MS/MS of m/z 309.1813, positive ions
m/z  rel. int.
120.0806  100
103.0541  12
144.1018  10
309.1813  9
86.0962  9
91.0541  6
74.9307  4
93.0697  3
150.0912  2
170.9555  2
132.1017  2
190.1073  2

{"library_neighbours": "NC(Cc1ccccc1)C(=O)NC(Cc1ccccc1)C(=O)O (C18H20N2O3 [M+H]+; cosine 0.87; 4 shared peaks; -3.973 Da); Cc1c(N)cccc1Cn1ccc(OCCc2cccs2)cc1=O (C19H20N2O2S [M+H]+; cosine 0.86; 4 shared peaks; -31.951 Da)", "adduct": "[M+H]+", "formula": "C16H24N2O4", "fragments": "144.1018 C7H14NO2+, 120.0806 C8H10N+, 103.0541 C8H7+, 91.0541 C7H7+, 86.0962 C5H12N+", "diagnostic_ions": "91.0541 = benzyl/tropylium, 86.0962 = leucine/isoleucine immonium", "class": "Peptidomimetics / Hybrid peptides", "np_class": "Amino acids and Peptides / Small peptides / Dipeptides", "smiles": "c1cccc(CC(N)C(O)C(=O)NC(CC(C)C)C(=O)O)c1", "name": "Bestatin", "main_genus": "Streptomyces", "instrument": "Orbitrap ID-X", "collision_energy": "stepped or merged NCE 20/30/60"}
